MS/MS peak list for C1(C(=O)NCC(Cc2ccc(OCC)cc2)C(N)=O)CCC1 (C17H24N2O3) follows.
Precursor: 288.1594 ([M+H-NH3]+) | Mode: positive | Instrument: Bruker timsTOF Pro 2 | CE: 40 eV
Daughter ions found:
- 100.077 10 <C5H10NO+>
- 105.070 55 <C8H9+>
- 107.049 100 <C7H7O+>
- 133.065 99 <C9H9O+>
- 135.081 71 <C9H11O+>
- 161.060 46 <C10H9O2+>
- 177.091 9 <C11H13O2+>
- 189.092 67 <C12H13O2+>
CCS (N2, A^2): 168.4
